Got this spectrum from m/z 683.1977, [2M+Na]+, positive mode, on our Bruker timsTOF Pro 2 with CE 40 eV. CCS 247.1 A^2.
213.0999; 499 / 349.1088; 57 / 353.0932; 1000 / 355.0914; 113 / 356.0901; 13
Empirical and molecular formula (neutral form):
C17H18N2O3S
Assign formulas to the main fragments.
353.0932 C17H18N2NaO3S+; 213.0999 C11H14N2NaO+
Functional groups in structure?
carboxylic acid; lactam; tertiary amine; benzene ring; thiophene
In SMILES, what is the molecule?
CN(Cc1ccsc1C(=O)O)C1CCN(c2ccccc2)C1=O
